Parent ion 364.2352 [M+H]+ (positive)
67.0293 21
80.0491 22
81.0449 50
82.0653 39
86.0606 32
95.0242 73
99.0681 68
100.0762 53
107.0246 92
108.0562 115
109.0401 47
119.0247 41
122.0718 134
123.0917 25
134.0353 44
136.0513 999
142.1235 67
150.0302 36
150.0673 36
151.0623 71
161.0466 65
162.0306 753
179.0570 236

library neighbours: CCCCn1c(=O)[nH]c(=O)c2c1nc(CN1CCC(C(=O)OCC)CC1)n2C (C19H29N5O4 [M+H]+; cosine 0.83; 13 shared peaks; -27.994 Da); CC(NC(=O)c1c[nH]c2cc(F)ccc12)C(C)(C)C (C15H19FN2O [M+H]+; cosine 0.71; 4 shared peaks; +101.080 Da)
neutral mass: 363.2270
formula: C18H29N5O3
fragments: 179.0570 C7H7N4O2+, 162.0306 C7H4N3O2+, 151.0623 C6H7N4O+
groups: tertiary amine; morpholine; imidazole; pyrimidine
smiles: N1(Cc2nc3c(c(=O)[nH]c(=O)n3CCCC)n2C)CCOC(C(C)C)C1
instrument: Bruker timsTOF Pro 2
collision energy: 60 eV
ccs: 192.7
